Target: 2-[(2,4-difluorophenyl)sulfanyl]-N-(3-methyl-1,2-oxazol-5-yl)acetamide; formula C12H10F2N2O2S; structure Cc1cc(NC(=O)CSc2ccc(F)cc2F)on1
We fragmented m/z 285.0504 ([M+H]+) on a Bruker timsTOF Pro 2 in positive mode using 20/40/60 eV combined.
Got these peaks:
82.029 : 17, 99.055 : 100, 159.008 : 7, 285.050 : 10
Collision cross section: 160.7
